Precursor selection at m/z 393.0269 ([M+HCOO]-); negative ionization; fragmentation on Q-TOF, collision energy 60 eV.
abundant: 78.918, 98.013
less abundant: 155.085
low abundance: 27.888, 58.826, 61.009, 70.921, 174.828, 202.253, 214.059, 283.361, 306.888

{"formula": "C13H15BrF2N2O2", "name": "2-[1-(2-bromo-4,5-difluorophenyl)-N-(2-methylpropyl)formamido]acetamide", "smiles": "CC(C)CN(CC(N)=O)C(=O)c1cc(F)c(F)cc1Br"}
